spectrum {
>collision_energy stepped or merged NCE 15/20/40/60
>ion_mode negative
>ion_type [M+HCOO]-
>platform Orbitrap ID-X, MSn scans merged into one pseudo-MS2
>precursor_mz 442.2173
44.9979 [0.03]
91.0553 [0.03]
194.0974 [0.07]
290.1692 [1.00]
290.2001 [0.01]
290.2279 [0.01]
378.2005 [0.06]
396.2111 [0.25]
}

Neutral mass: 397.2188. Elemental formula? C23H31N3OS. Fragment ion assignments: 396.2111 C23H30N3OS-; 290.1692 C16H24N3S-; 194.0974 C14H12N-. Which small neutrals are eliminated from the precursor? CH2O2 (formic acid from the adduct) to 396.2111. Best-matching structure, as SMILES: S=C(NC1CCCCC1N(C)C)NC(c1ccccc1)C(O)c1ccccc1.
